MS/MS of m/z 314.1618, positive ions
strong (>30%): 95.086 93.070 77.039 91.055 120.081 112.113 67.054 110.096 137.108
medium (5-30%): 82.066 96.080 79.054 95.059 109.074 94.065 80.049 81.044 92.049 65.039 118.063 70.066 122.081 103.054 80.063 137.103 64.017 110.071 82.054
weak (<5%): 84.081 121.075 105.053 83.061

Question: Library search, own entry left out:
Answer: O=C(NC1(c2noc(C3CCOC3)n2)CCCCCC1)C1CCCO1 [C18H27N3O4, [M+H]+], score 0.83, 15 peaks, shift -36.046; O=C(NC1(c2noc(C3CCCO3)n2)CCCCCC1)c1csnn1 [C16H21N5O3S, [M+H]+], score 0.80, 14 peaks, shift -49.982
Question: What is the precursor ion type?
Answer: [M+H]+
Question: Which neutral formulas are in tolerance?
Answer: C13H28FNO2S2 (-0.1 ppm), C16H19N5O2 (+2.1 ppm), C11H25FN3O4P (-6.9 ppm), C11H17F2N9 (-9.5 ppm); 28 CHNOPSFCl formulas within 10 ppm
Question: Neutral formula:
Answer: C16H19N5O2
Question: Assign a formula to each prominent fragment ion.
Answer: 95.086 C7H11+; 93.070 C7H9+; 91.055 C7H7+
Question: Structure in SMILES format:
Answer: Cc1nc(C2(NC(=O)c3cc(C#N)c[nH]3)CCCCCC2)no1
Question: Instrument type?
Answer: Bruker timsTOF Pro 2
Question: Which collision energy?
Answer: 60 eV
Question: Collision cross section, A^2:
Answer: 179.0
